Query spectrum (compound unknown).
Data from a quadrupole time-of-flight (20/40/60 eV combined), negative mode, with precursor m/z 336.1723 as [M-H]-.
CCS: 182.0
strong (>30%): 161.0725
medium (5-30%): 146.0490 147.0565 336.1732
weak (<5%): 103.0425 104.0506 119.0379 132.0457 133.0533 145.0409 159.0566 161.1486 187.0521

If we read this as [M-H]-, the neutral should be 336.1723 + 1.0073 = 337.1796 Da.
10 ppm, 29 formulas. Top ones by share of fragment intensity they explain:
C20H23N3O2 +1.6 ppm, 99%
C17H24FN3O3 -1.8 ppm, 99%
C15H24ClN7 +4.2 ppm, 99%
Candidates C20H23N3O2 and C15H24ClN7 share identical fragment coverage; final call C20H23N3O2 (+1.6 ppm, RDBE 11).
Key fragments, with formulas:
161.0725 C9H9N2O-, loss of C11H13NO
147.0565 C8H7N2O-, loss of C12H15NO
146.0490 C8H6N2O-, loss of C12H16NO
104.0506 C7H6N-, loss of C13H16N2O2
Cleavage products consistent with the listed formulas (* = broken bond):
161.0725 *Cn1c(C)cc(C)c(C#N)c1=O
147.0565 *n1c(C)cc(C)c(C#N)c1=O
146.0490 *n1c(C)cc(C)c(C#N)c1=O
104.0506 *NC(*)c1ccccc1
Solution: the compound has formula C20H23N3O2 and SMILES Cc1cc(C)n(CC(=O)NC(c2ccccc2)C(C)C)c(=O)c1C#N.
